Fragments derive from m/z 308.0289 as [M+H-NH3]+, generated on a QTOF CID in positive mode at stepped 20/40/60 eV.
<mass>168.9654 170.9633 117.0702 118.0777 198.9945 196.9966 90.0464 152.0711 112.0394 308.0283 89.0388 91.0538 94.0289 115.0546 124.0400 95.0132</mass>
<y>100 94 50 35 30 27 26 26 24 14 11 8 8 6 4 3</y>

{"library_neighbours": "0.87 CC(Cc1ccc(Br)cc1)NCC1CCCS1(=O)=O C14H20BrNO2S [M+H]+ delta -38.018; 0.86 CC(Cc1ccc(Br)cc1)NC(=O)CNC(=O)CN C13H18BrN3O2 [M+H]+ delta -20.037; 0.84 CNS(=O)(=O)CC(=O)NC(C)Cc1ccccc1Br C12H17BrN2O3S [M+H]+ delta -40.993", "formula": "C14H17BrN2O2", "diagnostic_ions": "91.0538 = benzyl/tropylium", "groups": "amide; benzene ring; aryl bromide", "smiles": "CC(CNC(=O)C1CC1C(N)=O)c1ccc(Br)cc1"}
